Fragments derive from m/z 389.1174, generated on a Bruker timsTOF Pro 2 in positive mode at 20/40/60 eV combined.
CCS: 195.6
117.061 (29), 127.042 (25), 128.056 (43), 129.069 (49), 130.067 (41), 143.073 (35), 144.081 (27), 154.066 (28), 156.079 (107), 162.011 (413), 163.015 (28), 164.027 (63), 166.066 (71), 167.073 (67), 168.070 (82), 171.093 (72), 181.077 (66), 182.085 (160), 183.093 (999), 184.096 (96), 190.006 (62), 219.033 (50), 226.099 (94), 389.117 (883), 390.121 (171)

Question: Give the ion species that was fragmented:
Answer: [M+H]+
Question: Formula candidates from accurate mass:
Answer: C22H17ClN4O (+2.7 ppm), C16H24N2O5S2 (-6.5 ppm), C23H12N6O (+7.4 ppm); 162 CHNOPSFCl formulas within 10 ppm
Question: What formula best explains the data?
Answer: C22H17ClN4O
Question: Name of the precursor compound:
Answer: 3-chloro-2-{1-phenyl-1H,4H,5H,6H,7H-pyrazolo[4,3-c]pyridine-5-carbonyl}quinoline
Question: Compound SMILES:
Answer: O=C(c1nc2ccccc2cc1Cl)N1CCc2c(cnn2-c2ccccc2)C1
